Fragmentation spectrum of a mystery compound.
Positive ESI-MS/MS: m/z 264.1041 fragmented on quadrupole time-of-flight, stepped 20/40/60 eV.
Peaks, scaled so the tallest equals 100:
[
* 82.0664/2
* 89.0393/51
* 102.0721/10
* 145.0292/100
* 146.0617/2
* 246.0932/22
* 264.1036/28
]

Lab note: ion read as [M+H]+, so M = 264.1041 - 1.0073 = 263.0968 Da.
Candidates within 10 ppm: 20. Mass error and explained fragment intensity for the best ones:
C7H14FN7OS +1.4 ppm, 100%
C14H14FNO3 +4.0 ppm, 100%
C8H15FN5O2P +7.9 ppm, 100%
C7H11F2N7O2 +9.9 ppm, 100%
Product-ion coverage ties C14H14FNO3 with C7H11F2N7O2; formula assigned as C14H14FNO3 (+4.0 ppm, RDBE 8).
Peak-by-peak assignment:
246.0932 C14H13FNO2+, loss of water (H2O)
102.0721 C5H9FN+, loss of C9H6O3
89.0393 C4H6FO+, loss of C10H9NO2
Proposed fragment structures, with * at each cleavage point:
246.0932 *CC1CC(F)CN1C(=O)c1cc2ccccc2o1
102.0721 *CC1CC(F)CN1*
89.0393 *C(F)CC(*)CO
The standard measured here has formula C14H14FNO3 and structure O=C(c1cc2ccccc2o1)N1CC(F)CC1CO.
